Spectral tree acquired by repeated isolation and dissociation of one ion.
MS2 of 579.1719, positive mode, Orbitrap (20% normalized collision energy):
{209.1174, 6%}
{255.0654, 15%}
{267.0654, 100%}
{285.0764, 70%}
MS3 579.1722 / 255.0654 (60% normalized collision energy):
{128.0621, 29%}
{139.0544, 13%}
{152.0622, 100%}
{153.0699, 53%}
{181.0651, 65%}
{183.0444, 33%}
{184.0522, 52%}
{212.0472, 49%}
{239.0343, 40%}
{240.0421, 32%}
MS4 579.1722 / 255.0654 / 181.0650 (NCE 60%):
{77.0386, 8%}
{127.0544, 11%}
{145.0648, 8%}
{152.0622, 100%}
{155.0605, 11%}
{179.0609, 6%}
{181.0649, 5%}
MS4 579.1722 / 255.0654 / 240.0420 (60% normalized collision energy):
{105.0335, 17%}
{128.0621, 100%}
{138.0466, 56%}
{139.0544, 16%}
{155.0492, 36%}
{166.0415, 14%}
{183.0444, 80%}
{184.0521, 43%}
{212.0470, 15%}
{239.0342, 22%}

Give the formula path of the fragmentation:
C27H31O14+, minus C12H20O10 gives C15H11O4+, minus CH3 gives C14H8O4+
ADDUCT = [M+H]+
FORMULA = C27H30O14
CLASS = Anthracenes / Anthraquinones
SMILES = COc1c(CO)c(OC2OC(COC3OCC(O)C(O)C3O)C(O)C(O)C2O)cc2c1C(=O)c1ccccc1C2=O
NAME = damnacanthol-3-O-beta-primeveroside
